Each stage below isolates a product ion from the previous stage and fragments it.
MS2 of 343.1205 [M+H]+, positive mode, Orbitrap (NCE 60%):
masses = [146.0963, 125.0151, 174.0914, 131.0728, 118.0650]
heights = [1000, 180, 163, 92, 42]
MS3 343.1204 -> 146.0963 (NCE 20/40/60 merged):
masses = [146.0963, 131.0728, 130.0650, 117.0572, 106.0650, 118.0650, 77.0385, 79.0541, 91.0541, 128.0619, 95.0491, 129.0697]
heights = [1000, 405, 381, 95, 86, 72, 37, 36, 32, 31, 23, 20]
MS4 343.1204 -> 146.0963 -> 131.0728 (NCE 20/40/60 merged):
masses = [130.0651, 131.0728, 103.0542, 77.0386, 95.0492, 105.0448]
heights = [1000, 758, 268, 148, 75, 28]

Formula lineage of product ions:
C19H20ClN2O2+ -(C9H8ClNO2)-> C10H12N+ -(CH3)-> C9H9N+
formula	C19H19ClN2O2
name	N-[(2-CHLOROPHENYL)METHYL]-2-(3,3-DIMETHYL-2-OXO-2,3-DIHYDRO-1H-INDOL-1-YL)ACETAMIDE
smiles	c1cccc(Cl)c1CNC(=O)CN1C(=O)C(C)(C)c2ccccc21
